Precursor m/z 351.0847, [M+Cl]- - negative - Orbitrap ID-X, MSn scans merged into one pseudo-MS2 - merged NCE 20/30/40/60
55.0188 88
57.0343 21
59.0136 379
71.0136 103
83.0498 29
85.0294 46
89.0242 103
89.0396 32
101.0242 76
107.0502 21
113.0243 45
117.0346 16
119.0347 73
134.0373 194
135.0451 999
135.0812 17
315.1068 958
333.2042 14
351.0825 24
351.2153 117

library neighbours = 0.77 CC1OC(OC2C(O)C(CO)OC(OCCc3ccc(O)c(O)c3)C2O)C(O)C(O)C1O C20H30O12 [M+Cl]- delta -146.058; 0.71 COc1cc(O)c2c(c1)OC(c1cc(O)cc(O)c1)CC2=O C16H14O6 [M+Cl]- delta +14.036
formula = C14H20O8
neutral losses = ClH (hydrogen chloride) to 315.1068
class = Carbohydrates and carbohydrate conjugates
smiles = c1c(CCOC2OC(CO)C(O)C(O)C2O)ccc(O)c1O
name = dopaol beta-D-glucoside
reported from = Sargentodoxa cuneata, Marchantia polymorpha, Aconitum napellus, among others
